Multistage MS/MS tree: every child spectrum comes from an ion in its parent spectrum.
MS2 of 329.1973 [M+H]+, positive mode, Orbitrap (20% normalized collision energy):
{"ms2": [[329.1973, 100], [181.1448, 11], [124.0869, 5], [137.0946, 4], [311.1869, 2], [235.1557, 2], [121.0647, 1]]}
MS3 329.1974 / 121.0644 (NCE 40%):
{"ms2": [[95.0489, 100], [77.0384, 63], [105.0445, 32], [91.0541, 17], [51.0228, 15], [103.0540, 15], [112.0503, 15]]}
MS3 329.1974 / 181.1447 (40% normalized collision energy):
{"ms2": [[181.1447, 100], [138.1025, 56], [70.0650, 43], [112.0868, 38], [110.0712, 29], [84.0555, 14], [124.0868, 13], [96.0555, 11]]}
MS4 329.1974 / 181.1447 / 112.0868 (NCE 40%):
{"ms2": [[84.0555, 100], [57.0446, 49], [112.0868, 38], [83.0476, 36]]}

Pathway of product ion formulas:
C18H25N4O2+, minus C10H16N4O gives C8H9O+
C18H25N4O2+, minus C9H8O2 gives C9H17N4+, minus C4H7N gives C5H10N3+
formula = C18H24N4O2
smiles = CCn1ccnc1N1CCN(C(=O)C(C)Oc2ccccc2)CC1
